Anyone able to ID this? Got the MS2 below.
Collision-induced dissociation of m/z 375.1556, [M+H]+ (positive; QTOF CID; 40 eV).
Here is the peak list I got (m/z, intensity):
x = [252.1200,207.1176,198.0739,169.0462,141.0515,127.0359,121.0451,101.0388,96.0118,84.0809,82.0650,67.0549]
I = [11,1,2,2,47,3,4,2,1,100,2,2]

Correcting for [M+H]+, the parent compound comes out at 375.1556 - 1.0073 = 374.1483 Da.
Of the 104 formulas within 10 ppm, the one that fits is C17H24F2N2O3S (+2.0 ppm, RDBE 6).
Fragment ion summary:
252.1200 C14H16F2NO+, loss of C3H9NO2S
141.0515 C8H7F2+, loss of C9H18N2O3S
127.0359 C7H5F2+, loss of C10H20N2O3S
121.0451 C8H6F+, loss of C9H19FN2O3S
84.0809 C5H10N+, loss of C12H15F2NO3S; tetrahydropyridinium (piperidine type)
Substructures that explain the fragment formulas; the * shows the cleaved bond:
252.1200 *C1CCN(C(=O)CCc2c(F)cccc2F)CC1
141.0515 *CCc1c(F)cccc1F
127.0359 *Cc1c(F)cccc1F
84.0809 *C1CCN(*)CC1
The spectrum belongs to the C17H24F2N2O3S compound CCN(C1CCN(C(=O)CCc2c(F)cccc2F)CC1)S(C)(=O)=O.
